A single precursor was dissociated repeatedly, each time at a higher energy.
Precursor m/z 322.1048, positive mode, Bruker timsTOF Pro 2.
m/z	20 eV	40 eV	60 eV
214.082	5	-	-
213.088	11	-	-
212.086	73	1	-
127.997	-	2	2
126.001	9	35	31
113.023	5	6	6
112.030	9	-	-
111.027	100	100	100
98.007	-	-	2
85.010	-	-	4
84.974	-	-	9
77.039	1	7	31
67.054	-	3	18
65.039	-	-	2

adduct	[M+H]+
fragments	212.086 C9H14N3OS+; 126.001 C5H4NOS+; 111.027 C6H7S+; 67.054 C5H7+
formula	C15H19N3OS2
smiles	Cc1nscc1C(=O)N1CCN(C(C)c2ccsc2)CC1
